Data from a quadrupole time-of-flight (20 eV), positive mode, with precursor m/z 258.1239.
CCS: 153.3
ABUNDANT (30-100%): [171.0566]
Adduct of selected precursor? [M+H]+. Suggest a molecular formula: C14H15N3O2. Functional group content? amide, benzene ring, morpholine, pyrazole. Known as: 4-[2-(1H-pyrazol-1-yl)benzoyl]morpholine. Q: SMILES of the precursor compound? O=C(c1ccccc1-n1cccn1)N1CCOCC1.
